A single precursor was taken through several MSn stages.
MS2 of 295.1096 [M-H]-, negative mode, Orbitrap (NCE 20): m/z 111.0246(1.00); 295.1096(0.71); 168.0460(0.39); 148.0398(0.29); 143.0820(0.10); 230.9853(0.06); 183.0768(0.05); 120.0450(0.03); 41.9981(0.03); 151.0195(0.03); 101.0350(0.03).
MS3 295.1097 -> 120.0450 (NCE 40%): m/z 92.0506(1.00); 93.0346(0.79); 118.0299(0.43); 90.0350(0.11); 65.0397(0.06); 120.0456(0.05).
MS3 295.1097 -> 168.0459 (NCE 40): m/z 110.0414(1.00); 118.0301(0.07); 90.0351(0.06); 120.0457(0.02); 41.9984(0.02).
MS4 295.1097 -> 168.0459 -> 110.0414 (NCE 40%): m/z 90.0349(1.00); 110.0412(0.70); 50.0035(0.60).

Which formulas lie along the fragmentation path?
C14H16FN2O4- -(C7H10FNO3)-> C7H6NO-
formula	C14H17FN2O4
smiles	NC(=O)C1(O)CCN(C(=O)COc2ccccc2F)CC1
name	1-[2-(2-fluorophenoxy)acetyl]-4-hydroxypiperidine-4-carboxamide
